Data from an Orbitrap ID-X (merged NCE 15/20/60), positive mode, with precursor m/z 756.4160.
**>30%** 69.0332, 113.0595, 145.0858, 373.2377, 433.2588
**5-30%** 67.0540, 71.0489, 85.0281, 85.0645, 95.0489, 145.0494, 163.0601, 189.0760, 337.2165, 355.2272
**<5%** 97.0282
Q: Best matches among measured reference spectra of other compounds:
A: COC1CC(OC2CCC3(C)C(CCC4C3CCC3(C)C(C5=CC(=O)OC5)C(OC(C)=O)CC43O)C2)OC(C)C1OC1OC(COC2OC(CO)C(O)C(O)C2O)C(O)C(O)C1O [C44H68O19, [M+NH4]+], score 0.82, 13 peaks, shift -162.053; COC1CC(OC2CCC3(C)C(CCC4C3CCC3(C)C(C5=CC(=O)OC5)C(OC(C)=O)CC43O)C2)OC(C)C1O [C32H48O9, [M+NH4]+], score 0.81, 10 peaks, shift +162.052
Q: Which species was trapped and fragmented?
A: [M+NH4]+
Q: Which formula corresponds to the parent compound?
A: C38H58O14
Q: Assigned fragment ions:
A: 433.2588 C25H37O6+, 145.0858 C7H13O3+, 113.0595 C6H9O2+
Q: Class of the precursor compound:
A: Lipids and lipid-like molecules > Steroids and steroid derivatives > Steroid lactones
Q: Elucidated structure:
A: COC1CC(OC2CCC3(C)C(CCC4C3CCC3(C)C(C5=CC(=O)OC5)C(OC(C)=O)CC43O)C2)OC(C)C1OC1OC(CO)C(O)C(O)C1O
Q: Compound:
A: Urechitoxin
Q: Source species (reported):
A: Pentalinon luteum, Nerium oleander
